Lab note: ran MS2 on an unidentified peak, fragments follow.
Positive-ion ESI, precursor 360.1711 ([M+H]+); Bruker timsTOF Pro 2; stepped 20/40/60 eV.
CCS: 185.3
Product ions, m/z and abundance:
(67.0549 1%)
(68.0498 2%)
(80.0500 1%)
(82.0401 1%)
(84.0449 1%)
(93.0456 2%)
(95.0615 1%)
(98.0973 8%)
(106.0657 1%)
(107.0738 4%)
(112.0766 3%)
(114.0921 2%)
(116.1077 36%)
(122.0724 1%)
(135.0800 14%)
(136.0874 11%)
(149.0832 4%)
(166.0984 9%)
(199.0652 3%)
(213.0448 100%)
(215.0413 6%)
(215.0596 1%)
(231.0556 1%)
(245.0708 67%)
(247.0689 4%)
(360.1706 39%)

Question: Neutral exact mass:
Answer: 359.1627
Question: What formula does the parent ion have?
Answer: C14H26N5O4S+
Question: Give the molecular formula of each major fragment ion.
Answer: 245.0708 C8H13N4O3S+, 213.0448 C7H9N4O2S+, 166.0984 C8H12N3O+, 149.0832 C7H9N4+, 136.0874 C7H10N3+, 116.1077 C6H14NO+, 98.0973 C6H12N+
Question: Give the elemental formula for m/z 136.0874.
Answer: C7H10N3+
Question: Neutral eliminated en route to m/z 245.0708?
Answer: C6H13NO
Question: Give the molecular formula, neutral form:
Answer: C14H25N5O4S
Question: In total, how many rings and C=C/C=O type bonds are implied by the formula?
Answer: 5
Question: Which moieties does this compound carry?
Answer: methoxy; sulfonamide; morpholine
Question: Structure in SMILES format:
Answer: CC1CN(S(=O)(=O)NC2CCCn3nc(COC)nc32)CC(C)O1
